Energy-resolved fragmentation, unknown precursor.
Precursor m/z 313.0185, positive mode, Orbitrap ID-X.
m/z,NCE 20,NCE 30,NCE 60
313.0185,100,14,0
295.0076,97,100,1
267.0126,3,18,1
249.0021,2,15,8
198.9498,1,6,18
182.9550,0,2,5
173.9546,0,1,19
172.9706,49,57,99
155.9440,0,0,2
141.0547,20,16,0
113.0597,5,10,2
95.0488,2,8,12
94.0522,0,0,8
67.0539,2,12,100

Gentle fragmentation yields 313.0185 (C12H14BrN2O3+) as the main ion, while stronger fragmentation makes 67.0539 (C5H7+) the main ion.
- Adduct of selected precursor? [M+H]+
- Empirical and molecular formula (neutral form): C12H13BrN2O3
- Report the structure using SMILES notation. O=C(O)C1CCC(C(=O)Nc2ccc(Br)cn2)C1
